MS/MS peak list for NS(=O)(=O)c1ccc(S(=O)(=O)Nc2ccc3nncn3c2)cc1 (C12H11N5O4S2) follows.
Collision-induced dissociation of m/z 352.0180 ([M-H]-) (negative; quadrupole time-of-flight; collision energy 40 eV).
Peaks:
119.0366 (0.062); 132.0445 (0.045); 133.0520 (0.087); 142.0662 (0.100); 170.0723 (0.077); 181.0642 (0.060); 182.0712 (0.047); 197.0837 (1.000); 208.0756 (0.147); 209.0820 (0.119); 261.0458 (0.106); 272.0376 (0.095)
Ion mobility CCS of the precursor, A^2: 176.9
